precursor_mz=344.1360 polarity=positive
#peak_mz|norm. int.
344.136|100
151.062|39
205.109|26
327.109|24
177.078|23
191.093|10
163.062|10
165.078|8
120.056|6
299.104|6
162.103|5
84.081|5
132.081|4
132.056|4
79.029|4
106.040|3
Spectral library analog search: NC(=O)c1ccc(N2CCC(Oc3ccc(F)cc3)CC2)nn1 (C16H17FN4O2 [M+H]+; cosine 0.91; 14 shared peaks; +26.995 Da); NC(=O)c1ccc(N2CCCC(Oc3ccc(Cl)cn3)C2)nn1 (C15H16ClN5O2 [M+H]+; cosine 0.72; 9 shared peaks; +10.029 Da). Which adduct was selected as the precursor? [M+H]+. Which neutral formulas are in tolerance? C10H23Cl2N7O2 (-0.9 ppm), C16H17N5O4 (+2.0 ppm), C12H21F3N3O3P (+4.3 ppm), C18H24Cl2FN (+5.1 ppm); 56 CHNOPSFCl formulas within 10 ppm. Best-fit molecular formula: C16H17N5O4. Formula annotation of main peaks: 327.109 C16H15N4O4+, 205.109 C10H13N4O+, 191.093 C9H11N4O+, 177.078 C8H9N4O+, 165.078 C7H9N4O+, 163.062 C7H7N4O+, 151.062 C6H7N4O+, 120.056 C6H6N3+. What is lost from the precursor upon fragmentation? H3N (ammonia) to 327.109. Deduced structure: NC(=O)c1ccc(N2CCC(Oc3ccc([N+](=O)[O-])cc3)CC2)nn1. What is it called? 6-[4-(4-nitrophenoxy)piperidin-1-yl]pyridazine-3-carboxamide. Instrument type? Bruker timsTOF Pro 2. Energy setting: 20/40/60 eV combined. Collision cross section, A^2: 189.2.
